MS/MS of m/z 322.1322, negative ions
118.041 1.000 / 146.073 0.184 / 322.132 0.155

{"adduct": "[M-H]-", "formula": "C17H17N5O2", "fragments": "146.073 C8H8N3-, 118.041 C6H4N3-", "groups": "amide; methoxy; benzene ring", "smiles": "COc1cccc(C=NNC(=O)C(C)n2nnc3ccccc32)c1", "name": "2-(1H-1,2,3-benzotriazol-1-yl)-N'-(3-methoxybenzylidene)propanohydrazide", "instrument": "Orbitrap ID-X", "collision_energy": "30% (normalized)"}
